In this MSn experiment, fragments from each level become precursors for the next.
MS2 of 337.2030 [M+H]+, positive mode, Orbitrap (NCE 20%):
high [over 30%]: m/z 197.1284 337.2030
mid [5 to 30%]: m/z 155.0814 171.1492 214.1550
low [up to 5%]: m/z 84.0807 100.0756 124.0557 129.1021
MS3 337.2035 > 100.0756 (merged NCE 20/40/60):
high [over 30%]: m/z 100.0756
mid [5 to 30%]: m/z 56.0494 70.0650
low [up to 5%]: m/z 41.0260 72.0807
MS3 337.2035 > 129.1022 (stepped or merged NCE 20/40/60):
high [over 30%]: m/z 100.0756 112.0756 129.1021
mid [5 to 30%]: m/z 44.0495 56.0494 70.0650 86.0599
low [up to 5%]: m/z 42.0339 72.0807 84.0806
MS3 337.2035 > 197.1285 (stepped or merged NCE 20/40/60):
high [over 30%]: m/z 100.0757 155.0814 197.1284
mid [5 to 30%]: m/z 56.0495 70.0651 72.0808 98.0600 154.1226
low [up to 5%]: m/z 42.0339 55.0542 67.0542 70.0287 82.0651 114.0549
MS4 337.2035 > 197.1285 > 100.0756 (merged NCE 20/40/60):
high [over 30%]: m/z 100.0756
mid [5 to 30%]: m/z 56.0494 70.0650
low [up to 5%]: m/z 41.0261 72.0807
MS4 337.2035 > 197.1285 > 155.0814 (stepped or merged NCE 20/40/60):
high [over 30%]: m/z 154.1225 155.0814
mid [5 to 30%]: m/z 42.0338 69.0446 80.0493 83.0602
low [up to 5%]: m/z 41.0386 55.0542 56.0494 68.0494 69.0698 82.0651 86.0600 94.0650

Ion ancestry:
C17H26FN4O2+ -(C12H16FN3O)-> C5H10NO+
C17H26FN4O2+ -(C11H13FN2O)-> C6H13N2O+
C17H26FN4O2+ -(C7H9FN2)-> C10H17N2O2+ -(C5H7NO)-> C5H10NO+
C17H26FN4O2+ -(C7H9FN2)-> C10H17N2O2+ -(C3H6)-> C7H11N2O2+
formula	C17H25FN4O2
smiles	CC(NC(=O)N1CC(C)C(N2CCOCC2)C1)c1cncc(F)c1
